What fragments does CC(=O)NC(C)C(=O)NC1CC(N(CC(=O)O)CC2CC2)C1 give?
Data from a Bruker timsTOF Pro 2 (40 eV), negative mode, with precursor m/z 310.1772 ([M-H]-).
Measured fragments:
| m/z | rel. int. | ion |
|---|---|---|
| 87.057 | 100 | C3H7N2O- |
| 128.073 | 93 | C6H10NO2- |
| 129.067 | 32 | C5H9N2O2- |
| 113.072 | 22 | C5H9N2O- |
| 139.087 | 8 | C7H11N2O- |
| 224.175 | 3 |  |
| 155.083 | 2 | C7H11N2O2- |
| 154.088 | 2 | C8H12NO2- |
CCS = 173.5
